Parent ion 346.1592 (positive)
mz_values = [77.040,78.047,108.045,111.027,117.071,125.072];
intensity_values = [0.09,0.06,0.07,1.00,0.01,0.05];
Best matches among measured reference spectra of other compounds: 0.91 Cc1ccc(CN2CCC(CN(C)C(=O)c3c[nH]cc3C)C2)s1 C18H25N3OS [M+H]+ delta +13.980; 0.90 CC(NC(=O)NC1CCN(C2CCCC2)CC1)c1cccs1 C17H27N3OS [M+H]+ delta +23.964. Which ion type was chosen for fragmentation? [M+H]+. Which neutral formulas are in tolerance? C13H26F2NO5P (+0.7 ppm), C10H25ClFN7OS (+1.6 ppm), C18H23N3O2S (+2.4 ppm), C17H25ClFNO3 (+3.5 ppm), C20H21F2NO2 (-6.1 ppm); 58 CHNOPSFCl formulas within 10 ppm. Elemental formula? C18H23N3O2S. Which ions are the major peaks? 111.027 C6H7S+, 108.045 C6H6NO+, 77.040 C6H5+. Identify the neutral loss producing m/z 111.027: C12H17N3O2. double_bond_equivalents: 9. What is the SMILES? CC(=O)NCc1cc(OC2CCN(Cc3ccc(C)s3)C2)ccn1. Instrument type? Bruker timsTOF Pro 2. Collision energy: 60 eV. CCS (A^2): 181.5.
